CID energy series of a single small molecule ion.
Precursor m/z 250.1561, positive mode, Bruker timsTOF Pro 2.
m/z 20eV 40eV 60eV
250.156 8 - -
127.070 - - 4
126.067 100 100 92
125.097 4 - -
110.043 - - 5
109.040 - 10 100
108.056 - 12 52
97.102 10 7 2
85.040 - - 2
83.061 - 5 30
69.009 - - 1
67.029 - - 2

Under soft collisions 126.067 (C5H8N3O+) leads; under hard collisions 109.040 (C5H5N2O+) leads.
Adduct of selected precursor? [M+H]+. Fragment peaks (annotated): 126.067 C5H8N3O+, 109.040 C5H5N2O+, 108.056 C5H6N3+, 97.102 C7H13+, 83.061 C4H7N2+. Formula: C13H19N3O2. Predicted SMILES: Cc1cc(NC(=O)CC2CCCCC2)nc(=O)[nH]1. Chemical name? 2-cyclohexyl-N-(6-methyl-2-oxo-1,2-dihydropyrimidin-4-yl)acetamide.
